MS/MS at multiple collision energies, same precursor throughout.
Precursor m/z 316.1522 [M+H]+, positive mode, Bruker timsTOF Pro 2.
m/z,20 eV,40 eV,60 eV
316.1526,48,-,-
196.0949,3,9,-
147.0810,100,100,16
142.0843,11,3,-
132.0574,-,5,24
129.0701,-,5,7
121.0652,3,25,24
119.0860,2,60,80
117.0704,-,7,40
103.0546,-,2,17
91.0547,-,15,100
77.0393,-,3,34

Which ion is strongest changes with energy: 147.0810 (C10H11O+) at the low end, 91.0547 (C7H7+) at the high end.
Fragments: 147.0810 C10H11O+, 142.0843 C5H11F3N+, 132.0574 C9H8O+, 121.0652 C8H9O+, 119.0860 C9H11+, 117.0704 C9H9+, 103.0546 C8H7+, 91.0547 C7H7+
Formula: C16H20F3NO2
Name: 6-methyl-N-(3,3,3-trifluoro-2,2-dimethylpropyl)-3,4-dihydro-2H-1-benzopyran-2-carboxamide
Smiles: Cc1ccc2c(c1)CCC(C(=O)NCC(C)(C)C(F)(F)F)O2
